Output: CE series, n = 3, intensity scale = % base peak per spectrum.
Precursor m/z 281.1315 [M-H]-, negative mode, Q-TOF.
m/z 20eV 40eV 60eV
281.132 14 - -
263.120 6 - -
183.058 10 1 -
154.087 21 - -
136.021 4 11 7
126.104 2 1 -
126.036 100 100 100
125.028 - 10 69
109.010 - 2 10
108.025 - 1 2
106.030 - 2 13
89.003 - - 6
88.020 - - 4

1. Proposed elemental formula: C14H19FN2O3
2. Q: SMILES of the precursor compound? CC(C)CCC(=O)NCC(=O)Nc1cc(F)ccc1O
3. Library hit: N-{[(5-fluoro-2-hydroxyphenyl)carbamoyl]methyl}-4-methylpentanamide
